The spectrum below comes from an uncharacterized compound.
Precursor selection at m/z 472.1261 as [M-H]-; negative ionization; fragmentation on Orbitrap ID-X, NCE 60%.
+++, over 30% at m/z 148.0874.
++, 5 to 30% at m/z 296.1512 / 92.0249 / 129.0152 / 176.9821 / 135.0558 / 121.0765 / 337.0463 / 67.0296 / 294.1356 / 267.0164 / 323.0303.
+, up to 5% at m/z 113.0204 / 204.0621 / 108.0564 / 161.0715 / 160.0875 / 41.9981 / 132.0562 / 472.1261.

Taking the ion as [M-H]-, the neutral mass is 472.1261 + 1.0073 = 473.1334 Da.
161 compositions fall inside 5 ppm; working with C22H21F2N5O3S (+0.1 ppm; RDBE 14).
Annotated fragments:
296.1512 C16H18N5O-, loss of C6H2F2O2S
148.0874 C8H10N3-, loss of C14H10F2N2O3S
135.0558 C7H7N2O-, loss of C15H13F2N3O2S
121.0765 C7H9N2-, loss of C15H11F2N3O3S
92.0249 C4H2N3-, loss of C18H18F2N2O3S
Possible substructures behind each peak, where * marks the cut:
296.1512 *Nc1cccc(C(=O)N2CCCC(c3ccnc(N)n3)C2)c1
92.0249 *c1ccnc(N)n1
Structure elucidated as Nc1nccc(C2CCCN(C(=O)c3cccc(NS(=O)(=O)c4ccc(F)c(F)c4)c3)C2)n1; its formula is C22H21F2N5O3S.
Remember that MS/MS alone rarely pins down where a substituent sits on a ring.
